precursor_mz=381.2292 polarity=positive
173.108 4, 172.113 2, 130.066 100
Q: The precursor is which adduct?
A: [M+H]+
Q: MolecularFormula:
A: C22H28N4O2
Q: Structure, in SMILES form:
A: CCN(Cc1ccc2[nH]ccc2c1)C(=O)C1CCOC1c1cnn(C(C)C)c1
Q: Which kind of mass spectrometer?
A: Bruker timsTOF Pro 2
Q: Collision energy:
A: 40 eV
Q: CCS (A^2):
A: 187.9
